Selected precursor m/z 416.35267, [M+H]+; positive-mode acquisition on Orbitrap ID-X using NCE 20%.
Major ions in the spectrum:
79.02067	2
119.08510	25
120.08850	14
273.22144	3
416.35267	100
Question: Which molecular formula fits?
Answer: C27H45NO2
Question: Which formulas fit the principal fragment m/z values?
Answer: 273.22144 C19H29O+, 119.08510 C9H11+
Question: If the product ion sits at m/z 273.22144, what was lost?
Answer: C8H17NO
Question: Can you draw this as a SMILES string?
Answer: C1(O)CCC2(C)C(CCC3C2CCC2(C)C3CC3OC4(CCC(C)CN4)C(C)C32)C1
Question: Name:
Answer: Tomatidine
Question: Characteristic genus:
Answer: Solanum
